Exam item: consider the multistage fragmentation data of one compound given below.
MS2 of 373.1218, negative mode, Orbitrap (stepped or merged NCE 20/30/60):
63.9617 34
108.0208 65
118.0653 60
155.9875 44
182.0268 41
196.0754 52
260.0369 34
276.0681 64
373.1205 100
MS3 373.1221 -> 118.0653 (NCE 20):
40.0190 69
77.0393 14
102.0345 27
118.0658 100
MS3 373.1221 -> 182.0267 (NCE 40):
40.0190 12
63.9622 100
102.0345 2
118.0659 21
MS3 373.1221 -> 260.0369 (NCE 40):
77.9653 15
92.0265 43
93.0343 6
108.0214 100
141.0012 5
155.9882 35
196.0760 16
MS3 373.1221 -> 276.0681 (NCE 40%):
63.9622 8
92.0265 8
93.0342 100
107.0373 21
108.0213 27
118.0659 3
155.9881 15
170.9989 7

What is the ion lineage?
C19H21N2O4S- -(C11H13NO4S)-> C8H8N-
C19H21N2O4S- -(C11H13NO2)-> C8H8NO2S-
Adduct: [M-H]-
Formula: C19H22N2O4S
Smiles: CC(NS(=O)(=O)c1ccc(OCC(=O)NC2CC2)cc1)c1ccccc1
